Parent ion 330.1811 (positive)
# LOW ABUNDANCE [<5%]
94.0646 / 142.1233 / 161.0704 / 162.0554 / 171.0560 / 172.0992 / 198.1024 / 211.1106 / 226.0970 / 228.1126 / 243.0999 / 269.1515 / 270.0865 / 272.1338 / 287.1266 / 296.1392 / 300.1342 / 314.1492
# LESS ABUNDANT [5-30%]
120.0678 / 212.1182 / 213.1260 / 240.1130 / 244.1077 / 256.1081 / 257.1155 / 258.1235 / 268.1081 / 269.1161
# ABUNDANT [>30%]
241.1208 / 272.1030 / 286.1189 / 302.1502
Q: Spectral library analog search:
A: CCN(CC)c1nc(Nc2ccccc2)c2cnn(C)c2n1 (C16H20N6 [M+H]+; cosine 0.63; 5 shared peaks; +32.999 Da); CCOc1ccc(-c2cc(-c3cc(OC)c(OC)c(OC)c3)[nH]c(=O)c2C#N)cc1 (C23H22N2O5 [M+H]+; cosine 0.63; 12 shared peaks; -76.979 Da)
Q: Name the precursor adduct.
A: [M+H]+
Q: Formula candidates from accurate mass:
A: C16H25F2N3S (+0.3 ppm), C18H23N3O3 (-0.4 ppm), C9H25FN7O3P (-0.7 ppm), C12H29Cl2N5O (-3.3 ppm), C13H23F4N3O2 (+3.6 ppm); 17 CHNOPSFCl formulas within 5 ppm
Q: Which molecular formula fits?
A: C18H23N3O3
Q: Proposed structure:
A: c1c(Nc2cc(C3CCC3)nc(C)n2)cc(OC)c(OC)c1OC
Q: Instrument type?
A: Orbitrap ID-X
Q: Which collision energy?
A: NCE 60%
